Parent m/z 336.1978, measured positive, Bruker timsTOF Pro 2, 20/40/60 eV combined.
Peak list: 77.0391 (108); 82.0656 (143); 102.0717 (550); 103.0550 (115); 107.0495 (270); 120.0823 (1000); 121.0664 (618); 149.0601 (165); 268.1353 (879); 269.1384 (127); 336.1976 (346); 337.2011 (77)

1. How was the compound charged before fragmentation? [M+H]+
2. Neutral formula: C19H26FNO3
3. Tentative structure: O=C(CCc1cccc(OC2CCCC2)c1)N1CC(F)CC1CO
4. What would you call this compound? 3-[3-(cyclopentyloxy)phenyl]-1-[(2S,4S)-4-fluoro-2-(hydroxymethyl)pyrrolidin-1-yl]propan-1-one
